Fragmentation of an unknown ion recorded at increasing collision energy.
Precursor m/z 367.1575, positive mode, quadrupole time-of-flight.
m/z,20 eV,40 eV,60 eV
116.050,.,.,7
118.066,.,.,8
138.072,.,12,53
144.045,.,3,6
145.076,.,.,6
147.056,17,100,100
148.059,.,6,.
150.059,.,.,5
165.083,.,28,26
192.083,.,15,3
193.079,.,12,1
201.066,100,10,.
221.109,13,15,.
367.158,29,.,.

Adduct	[M+H]+
Formula	C20H19FN4O2
Smiles	O=C(CCn1cnc2ccccc2c1=O)Nc1ccc2c(c1F)CCNC2
